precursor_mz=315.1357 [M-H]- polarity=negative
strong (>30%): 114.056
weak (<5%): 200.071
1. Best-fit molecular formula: C17H20N2O4
2. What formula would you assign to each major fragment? 114.056 C5H8NO2-
3. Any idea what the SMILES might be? c1cc(N2CCCC2=O)ccc1CC(=O)N1CCCC1C(=O)O
4. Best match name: 1-{2-[4-(2-oxopyrrolidin-1-yl)phenyl]acetyl}pyrrolidine-2-carboxylic acid
5. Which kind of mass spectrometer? Bruker timsTOF Pro 2
6. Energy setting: 40 eV
